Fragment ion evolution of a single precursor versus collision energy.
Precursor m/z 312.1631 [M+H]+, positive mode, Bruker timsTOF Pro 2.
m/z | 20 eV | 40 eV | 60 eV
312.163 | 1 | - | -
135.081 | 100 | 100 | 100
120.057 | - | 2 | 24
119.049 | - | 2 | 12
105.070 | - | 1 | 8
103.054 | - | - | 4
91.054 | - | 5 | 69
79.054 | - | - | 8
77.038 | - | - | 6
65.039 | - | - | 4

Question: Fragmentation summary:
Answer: 135.081 C9H11O+, 120.057 C8H8O+, 119.049 C8H7O+, 91.054 C7H7+
Question: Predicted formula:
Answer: C16H25NO3S
Question: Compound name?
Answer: 4-[(4-methoxy-3-methylphenyl)methyl]-7,7-dimethyl-1lambda6,4-thiazepane-1,1-dione
Question: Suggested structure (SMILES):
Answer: c1cc(CN2CCC(C)(C)S(=O)(=O)CC2)cc(C)c1OC
